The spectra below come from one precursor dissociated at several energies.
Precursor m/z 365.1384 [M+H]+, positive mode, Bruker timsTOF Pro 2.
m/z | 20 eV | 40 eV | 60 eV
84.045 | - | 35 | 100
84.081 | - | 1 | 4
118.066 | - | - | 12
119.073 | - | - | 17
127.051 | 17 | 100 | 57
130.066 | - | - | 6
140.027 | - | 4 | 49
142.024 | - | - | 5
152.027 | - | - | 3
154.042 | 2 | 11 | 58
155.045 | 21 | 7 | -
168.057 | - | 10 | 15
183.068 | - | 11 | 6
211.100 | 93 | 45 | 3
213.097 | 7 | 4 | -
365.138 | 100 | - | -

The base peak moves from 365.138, C17H22ClN4O3+, at the lowest energy to 84.045, C4H6NO+, at the highest.
Fragments	211.100 C11H16ClN2+; 183.068 C9H12ClN2+; 168.057 C9H11ClN+; 155.045 C6H7N2O3+; 154.042 C8H9ClN+; 140.027 C7H7ClN+; 127.051 C5H7N2O2+; 119.073 C8H9N+
Formula	C17H21ClN4O3
Smiles	Clc1ccccc1N1CCCN(C(=O)CN2CCC(=O)NC2=O)CC1
